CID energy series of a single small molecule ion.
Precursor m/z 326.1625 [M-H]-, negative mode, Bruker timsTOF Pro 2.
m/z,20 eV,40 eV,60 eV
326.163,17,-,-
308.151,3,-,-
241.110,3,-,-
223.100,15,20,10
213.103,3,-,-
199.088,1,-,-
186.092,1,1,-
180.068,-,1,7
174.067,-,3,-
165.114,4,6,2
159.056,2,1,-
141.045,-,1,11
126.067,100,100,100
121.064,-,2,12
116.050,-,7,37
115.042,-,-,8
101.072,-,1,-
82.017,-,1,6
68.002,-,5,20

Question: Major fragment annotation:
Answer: 223.100 C13H11N4-, 141.045 C9H5N2-, 126.067 C5H8N3O-, 116.050 C8H6N-, 68.002 C2N2O-
Question: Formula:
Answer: C17H21N5O2
Question: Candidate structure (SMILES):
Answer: CN(C)Cc1nc(C(C)(C)NC(=O)c2cc3ccccc3[nH]2)no1
